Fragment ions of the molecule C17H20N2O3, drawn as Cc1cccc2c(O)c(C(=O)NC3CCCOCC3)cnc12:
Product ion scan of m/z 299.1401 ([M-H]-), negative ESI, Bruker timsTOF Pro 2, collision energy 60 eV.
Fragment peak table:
158.0611	999
157.0533	648
183.0568	97
143.0377	85
129.0580	53
182.0489	25
CCS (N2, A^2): 175.1
